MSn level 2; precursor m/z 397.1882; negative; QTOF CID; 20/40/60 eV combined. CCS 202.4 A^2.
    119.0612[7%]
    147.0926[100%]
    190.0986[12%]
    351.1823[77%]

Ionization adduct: [M+HCOO]-. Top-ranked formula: C20H24N4O2. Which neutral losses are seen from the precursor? CH2O2 (formic acid from the adduct) to 351.1823. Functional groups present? urea, pyridine. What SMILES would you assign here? O1CCCC(NC(=O)Nc2cnc3c(c2)CCCC3)C1c1ccncc1. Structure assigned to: 3-[(2R,3S)-2-(pyridin-4-yl)oxan-3-yl]-1-(5,6,7,8-tetrahydroquinolin-3-yl)urea.
